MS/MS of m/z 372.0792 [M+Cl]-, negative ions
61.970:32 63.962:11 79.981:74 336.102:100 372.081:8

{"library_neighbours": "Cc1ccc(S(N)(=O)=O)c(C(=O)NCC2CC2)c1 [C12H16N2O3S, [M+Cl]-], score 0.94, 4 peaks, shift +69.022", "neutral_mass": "337.1096", "formula": "C15H19N3O4S", "smiles": "NS(=O)(=O)C1CCN(C(=O)c2ccc(C(=O)NC3CC3)cc2)C1", "instrument": "Orbitrap ID-X", "collision_energy": "NCE 15/20/60 merged"}
